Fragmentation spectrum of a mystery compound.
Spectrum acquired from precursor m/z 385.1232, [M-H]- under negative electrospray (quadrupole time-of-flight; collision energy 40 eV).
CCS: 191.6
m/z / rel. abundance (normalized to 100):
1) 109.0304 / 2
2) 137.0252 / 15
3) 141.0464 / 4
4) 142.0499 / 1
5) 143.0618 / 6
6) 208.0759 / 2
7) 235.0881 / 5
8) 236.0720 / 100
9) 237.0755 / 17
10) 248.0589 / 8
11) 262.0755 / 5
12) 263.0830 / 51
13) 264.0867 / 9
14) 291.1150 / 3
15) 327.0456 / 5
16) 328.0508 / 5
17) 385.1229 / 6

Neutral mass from [M-H]-: 385.1232 + 1.0073 = 386.1305 Da.
10 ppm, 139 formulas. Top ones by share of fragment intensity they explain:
C18H16F2N6O2 +0.5 ppm, 98%
C20H22N2O4S +1.2 ppm, 100%
C13H17ClF2N10 +2.7 ppm, 100%
The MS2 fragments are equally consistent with C20H22N2O4S and with C13H17ClF2N10; C20H22N2O4S is the formula (+1.2 ppm, RDBE 11).
Observed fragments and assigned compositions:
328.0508 C16H12N2O4S-, loss of C4H9
327.0456 C16H11N2O4S-, loss of C4H10
143.0618 C9H7N2-, loss of C11H14O4S
141.0464 C9H5N2-, loss of C11H16O4S
Substructures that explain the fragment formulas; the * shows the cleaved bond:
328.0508 *Oc1cc(S(=O)(=O)Nc2cnc3ccccc3c2)c(O*)cc1C
327.0456 *Oc1cc(S(=O)(=O)Nc2cnc3ccccc3c2)c(O*)cc1C
143.0618 *Nc1cnc2ccccc2c1
141.0464 *Nc1cnc2ccccc2c1
The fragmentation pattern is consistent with CCOc1cc(S(=O)(=O)Nc2cnc3ccccc3c2)c(OCC)cc1C, formula C20H22N2O4S.
